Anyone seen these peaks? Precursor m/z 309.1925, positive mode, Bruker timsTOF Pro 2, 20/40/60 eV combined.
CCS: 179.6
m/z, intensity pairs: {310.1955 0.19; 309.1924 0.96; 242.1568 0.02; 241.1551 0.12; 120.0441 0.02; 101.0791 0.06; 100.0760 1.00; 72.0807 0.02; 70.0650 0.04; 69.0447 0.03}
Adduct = [M+H]+
Precursor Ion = C15H25N4O3+
Fragments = 241.1551 C12H21N2O3+; 100.0760 C5H10NO+; 70.0650 C4H8N+; 69.0447 C3H5N2+
Diagnostic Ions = 100.0760 = methylene-morpholinium
Formula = C15H24N4O3
Rdbe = 6
Groups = amide; alcohol; tertiary amine; morpholine; imidazole
Smiles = O=C(CN1CCOCC1)NC1CC(Cn2ccnc2)CC1O
